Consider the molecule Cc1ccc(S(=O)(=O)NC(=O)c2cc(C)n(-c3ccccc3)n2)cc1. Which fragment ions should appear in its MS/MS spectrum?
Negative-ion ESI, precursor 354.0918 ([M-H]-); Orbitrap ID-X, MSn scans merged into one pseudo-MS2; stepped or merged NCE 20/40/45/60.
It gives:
40.0191 = 2, 64.0191 = 15 [C4H2N-], 65.0144 = 6, 92.0506 = 98, 116.0506 = 15, 157.0769 = 100 [C10H9N2-], 354.0915 = 53 [C18H16N3O3S-]
